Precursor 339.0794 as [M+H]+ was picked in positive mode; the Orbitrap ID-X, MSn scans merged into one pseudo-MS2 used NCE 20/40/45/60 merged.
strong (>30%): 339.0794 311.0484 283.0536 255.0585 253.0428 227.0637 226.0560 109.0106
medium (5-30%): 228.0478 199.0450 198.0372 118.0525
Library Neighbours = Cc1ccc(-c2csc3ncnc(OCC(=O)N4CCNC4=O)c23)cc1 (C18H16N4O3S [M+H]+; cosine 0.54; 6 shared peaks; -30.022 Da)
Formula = C18H14N2O3S
Fragments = 311.0484 C16H11N2O3S+; 283.0536 C15H11N2O2S+; 255.0585 C14H11N2OS+; 253.0428 C14H9N2OS+; 227.0637 C13H11N2S+; 226.0560 C13H10N2S+
Rdbe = 13
Smiles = O=C(Nc1ccc(-c2nc3ccccc3s2)cc1)C1=COCCO1
